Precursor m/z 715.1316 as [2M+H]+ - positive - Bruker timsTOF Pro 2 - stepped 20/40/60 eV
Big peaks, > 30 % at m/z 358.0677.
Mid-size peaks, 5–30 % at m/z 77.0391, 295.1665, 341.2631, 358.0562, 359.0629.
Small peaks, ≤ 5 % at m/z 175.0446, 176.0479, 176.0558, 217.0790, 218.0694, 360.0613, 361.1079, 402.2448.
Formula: C17H15N3O2S2
Precursor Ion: C34H31N6O4S4+
Fragments: 358.0677 C17H16N3O2S2+; 77.0391 C6H5+
Rdbe: 12
Smiles: O=S(=O)(Nc1nnc(C2(c3ccccc3)CC2)s1)c1ccccc1
